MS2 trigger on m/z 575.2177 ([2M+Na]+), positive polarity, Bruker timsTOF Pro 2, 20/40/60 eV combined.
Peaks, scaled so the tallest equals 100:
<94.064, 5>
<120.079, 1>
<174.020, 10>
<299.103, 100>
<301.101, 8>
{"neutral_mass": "276.1144", "formula": "C11H20N2O4S", "fragments": "299.103 C11H20N2NaO4S+; 174.020 C4H9NNaO3S+; 94.064 C4H9NNa+", "smiles": "CC(C)N(CC(=O)O)S(=O)(=O)N1CC2CCC1C2", "name": "2-({2-azabicyclo[2.2.1]heptane-2-sulfonyl}(propan-2-yl)amino)acetic acid"}
